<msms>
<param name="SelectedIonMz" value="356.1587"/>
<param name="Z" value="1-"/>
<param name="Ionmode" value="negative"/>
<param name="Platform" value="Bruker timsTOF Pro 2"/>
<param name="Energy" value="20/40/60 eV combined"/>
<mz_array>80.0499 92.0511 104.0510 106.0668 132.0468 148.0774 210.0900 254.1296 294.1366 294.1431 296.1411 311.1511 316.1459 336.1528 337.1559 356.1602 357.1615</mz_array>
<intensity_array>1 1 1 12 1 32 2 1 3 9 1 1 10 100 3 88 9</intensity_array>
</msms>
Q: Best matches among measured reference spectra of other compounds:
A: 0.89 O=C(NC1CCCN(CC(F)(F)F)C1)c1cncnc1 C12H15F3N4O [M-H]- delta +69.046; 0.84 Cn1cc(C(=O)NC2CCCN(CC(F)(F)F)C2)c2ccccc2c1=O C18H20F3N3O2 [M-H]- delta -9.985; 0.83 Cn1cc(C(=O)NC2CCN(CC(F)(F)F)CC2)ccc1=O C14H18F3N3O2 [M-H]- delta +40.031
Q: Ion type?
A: [M-H]-
Q: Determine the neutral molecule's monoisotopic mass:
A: 357.1664
Q: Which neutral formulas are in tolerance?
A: C17H22F3N3O2 (-1.2 ppm), C20H24FN3S (-4.3 ppm), C14H23F4N3O3 (-4.4 ppm), C16H27ClF3NO2 (-6.3 ppm), C18H29ClNO2P (+9.9 ppm); 51 CHNOPSFCl formulas within 10 ppm
Q: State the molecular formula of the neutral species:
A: C17H22F3N3O2
Q: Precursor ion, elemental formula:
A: C17H21F3N3O2-
Q: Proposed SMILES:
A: CC(=O)Nc1ccc(C)c(C(=O)NCC2CCN(CC(F)(F)F)C2)c1
